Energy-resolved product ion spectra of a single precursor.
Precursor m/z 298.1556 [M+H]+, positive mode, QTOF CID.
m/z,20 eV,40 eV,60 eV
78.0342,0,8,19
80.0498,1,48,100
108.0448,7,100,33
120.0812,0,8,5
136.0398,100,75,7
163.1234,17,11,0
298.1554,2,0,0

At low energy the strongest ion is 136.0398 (C7H6NO2+), but at high energy 80.0498 (C5H6N+) outgrows it.
Q: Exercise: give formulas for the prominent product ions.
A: 163.1234 C10H15N2+; 136.0398 C7H6NO2+; 108.0448 C6H6NO+; 80.0498 C5H6N+; 78.0342 C5H4N+
Q: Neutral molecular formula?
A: C17H19N3O2
Q: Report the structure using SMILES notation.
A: O=C(Cn1ccccc1=O)N1CCN(c2ccccc2)CC1
